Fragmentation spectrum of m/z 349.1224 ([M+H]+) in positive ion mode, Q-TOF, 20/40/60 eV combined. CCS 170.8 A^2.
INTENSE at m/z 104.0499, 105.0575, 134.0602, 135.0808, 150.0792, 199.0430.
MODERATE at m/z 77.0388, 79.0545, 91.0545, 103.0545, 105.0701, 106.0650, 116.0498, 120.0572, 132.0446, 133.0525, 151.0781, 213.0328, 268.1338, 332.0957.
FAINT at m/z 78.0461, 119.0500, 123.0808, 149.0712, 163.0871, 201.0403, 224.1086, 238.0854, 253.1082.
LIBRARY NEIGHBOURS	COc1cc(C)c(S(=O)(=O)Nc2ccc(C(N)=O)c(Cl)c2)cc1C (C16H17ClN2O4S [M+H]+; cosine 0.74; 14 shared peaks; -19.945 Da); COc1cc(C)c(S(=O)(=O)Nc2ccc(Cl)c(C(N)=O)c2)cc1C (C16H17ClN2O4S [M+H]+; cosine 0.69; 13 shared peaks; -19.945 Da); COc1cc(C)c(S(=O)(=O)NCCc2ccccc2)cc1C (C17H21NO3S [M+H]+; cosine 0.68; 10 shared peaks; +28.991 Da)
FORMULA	C17H20N2O4S
PRECURSOR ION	C17H21N2O4S+
FRAGMENTS	199.0430 C9H11O3S+; 150.0792 C8H10N2O+; 135.0808 C9H11O+; 134.0602 C8H8NO+; 133.0525 C8H7NO+; 105.0575 C7H7N+; 104.0499 C7H6N+; 103.0545 C8H7+
SMILES	COc1cc(C)c(S(=O)(=O)N(C)c2ccccc2C(N)=O)c(C)c1
NAME	2-(N-methyl-4-methoxy-2,6-dimethylbenzenesulfonamido)benzamide
